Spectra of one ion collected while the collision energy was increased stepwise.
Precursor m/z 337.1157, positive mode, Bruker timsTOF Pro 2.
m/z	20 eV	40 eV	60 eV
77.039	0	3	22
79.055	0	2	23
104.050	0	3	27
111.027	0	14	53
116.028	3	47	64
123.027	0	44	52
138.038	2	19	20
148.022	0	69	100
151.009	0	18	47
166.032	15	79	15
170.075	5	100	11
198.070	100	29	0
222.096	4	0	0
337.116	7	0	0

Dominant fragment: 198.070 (C8H12N3OS+) at low energy, 148.022 (C8H6NS+) at high energy.
Anyone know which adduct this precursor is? [M+H]+. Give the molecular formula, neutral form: C15H20N4OS2. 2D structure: CC(C)C(Sc1nncn1C)C(=O)N1CCc2sccc2C1. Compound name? 3-methyl-2-[(4-methyl-4H-1,2,4-triazol-3-yl)sulfanyl]-1-{4H,5H,6H,7H-thieno[3,2-c]pyridin-5-yl}butan-1-one.
